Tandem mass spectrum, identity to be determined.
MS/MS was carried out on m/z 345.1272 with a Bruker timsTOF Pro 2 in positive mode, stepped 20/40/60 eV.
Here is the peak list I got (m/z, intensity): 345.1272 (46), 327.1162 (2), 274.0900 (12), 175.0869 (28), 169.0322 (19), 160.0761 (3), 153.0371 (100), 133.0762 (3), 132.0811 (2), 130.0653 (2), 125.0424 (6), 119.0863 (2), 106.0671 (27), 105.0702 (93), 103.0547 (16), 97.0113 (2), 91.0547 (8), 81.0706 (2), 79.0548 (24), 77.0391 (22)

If [M+H]+ is correct, the neutral compound is 345.1272 - 1.0073 = 344.1199 Da.
For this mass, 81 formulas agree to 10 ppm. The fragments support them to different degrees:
C11H20N8OS2 -0.7 ppm, 91%
C18H20N2O3S +1.3 ppm, 92%
C10H16N8O6 +1.9 ppm, 89%
C13H21ClN6OS +3.8 ppm, 92%
C12H21N6O2PS +4.3 ppm, 92%
Coverage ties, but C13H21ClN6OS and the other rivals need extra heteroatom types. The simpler C18H20N2O3S is right (+1.3 ppm; RDBE 10).
Product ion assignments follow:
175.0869 C10H11N2O+, loss of C8H10O2S
169.0322 C8H9O2S+, loss of C10H12N2O
153.0371 C8H9OS+, loss of C10H12N2O2
105.0702 C8H9+, loss of C10H12N2O3S
103.0547 C8H7+, loss of C10H14N2O3S
79.0548 C6H7+, loss of C12H14N2O3S
77.0391 C6H5+, loss of C12H16N2O3S; phenyl
It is 3,4-dimethyl-N-(2-oxo-1-phenylpyrrolidin-3-yl)benzene-1-sulfonamide, C18H20N2O3S; SMILES string O=S(=O)(NC1CCN(c2ccccc2)C1=O)c1ccc(C)c(C)c1.
